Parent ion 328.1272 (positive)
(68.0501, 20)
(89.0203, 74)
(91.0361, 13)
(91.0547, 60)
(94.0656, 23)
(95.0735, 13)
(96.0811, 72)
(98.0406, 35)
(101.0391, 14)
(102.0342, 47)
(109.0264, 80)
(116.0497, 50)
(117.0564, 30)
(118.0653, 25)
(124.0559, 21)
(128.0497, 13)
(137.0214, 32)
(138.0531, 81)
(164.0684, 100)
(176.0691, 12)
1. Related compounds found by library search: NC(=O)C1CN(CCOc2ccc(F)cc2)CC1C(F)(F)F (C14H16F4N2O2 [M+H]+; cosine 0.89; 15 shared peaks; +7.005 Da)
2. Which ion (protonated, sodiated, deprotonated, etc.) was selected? [M+H]+
3. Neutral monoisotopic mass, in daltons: 327.1195
4. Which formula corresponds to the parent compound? C15H16F3N3O2
5. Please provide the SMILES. N#Cc1cccc(OCCN2CC(C(N)=O)C(C(F)(F)F)C2)c1
6. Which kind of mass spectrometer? Bruker timsTOF Pro 2
7. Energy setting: 60 eV
8. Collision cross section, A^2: 176.8
